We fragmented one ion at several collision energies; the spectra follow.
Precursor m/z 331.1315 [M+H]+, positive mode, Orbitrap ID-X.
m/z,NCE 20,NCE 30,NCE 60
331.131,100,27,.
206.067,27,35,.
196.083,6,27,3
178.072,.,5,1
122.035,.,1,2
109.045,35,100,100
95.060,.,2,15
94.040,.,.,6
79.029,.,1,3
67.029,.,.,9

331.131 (C15H16FN6O2+) rules the low-energy spectrum, and 109.045 (C7H6F+) rules the high-energy one.
Question: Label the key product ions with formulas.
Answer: 206.067 C8H8N5O2+, 109.045 C7H6F+
Question: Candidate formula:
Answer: C15H15FN6O2
Question: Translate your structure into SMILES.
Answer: CCn1nnc2c(=O)n(CC(=O)NCc3ccc(F)cc3)cnc21
